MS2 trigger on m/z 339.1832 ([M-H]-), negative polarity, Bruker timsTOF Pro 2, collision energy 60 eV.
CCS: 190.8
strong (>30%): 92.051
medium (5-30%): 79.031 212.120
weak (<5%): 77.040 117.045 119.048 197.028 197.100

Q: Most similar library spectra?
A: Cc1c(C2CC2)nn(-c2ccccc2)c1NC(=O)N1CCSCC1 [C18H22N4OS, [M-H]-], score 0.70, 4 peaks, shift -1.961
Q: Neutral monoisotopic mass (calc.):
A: 340.1899
Q: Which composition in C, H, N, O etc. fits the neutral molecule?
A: C19H24N4O2
Q: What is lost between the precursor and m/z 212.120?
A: C6H9NO2
Q: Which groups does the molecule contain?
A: alcohol, urea, benzene ring, pyrazole
Q: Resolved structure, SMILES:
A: c1ccccc1-n1nc(C2CC2)c(C)c1NC(=O)NCC1(CO)CC1
